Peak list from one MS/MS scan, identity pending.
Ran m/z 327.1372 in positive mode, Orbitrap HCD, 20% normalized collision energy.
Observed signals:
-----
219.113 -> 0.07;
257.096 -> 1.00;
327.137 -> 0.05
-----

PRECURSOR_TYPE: [M+H]+. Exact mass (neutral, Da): 326.1300. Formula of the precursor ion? C15H23N2O4S+. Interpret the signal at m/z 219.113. C12H15N2O2+. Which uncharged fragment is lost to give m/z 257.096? C4H6O. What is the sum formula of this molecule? C15H22N2O4S. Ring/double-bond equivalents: 6. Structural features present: lactam, aniline nitrogen, sulfonamide, benzene ring. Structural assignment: CC(C)S(=O)(=O)Nc1ccc2c(c1)OCC(C)(C)C(=O)N2C.
